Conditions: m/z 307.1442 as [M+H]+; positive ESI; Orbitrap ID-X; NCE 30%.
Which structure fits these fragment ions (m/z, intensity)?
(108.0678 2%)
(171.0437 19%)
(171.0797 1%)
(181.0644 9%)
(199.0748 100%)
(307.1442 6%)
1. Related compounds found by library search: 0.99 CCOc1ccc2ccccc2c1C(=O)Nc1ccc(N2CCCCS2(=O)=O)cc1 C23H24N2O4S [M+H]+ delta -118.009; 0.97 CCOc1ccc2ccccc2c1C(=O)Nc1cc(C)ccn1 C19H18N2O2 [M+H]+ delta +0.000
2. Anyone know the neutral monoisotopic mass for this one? 306.1368
3. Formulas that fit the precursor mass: C10H20FN6O2P (0.0 ppm), C19H18N2O2 (+0.3 ppm), C12H23F4O2P (-0.8 ppm), C8H21ClF2N6O2 (-4.4 ppm), C14H18F4N2O (+4.6 ppm); 17 CHNOPSFCl formulas within 5 ppm
4. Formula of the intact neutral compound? C19H18N2O2
5. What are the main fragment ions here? 199.0748 C13H11O2+, 181.0644 C13H9O+, 171.0437 C11H7O2+
6. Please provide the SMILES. CCOc1ccc2ccccc2c1C(=O)NCc1cccnc1
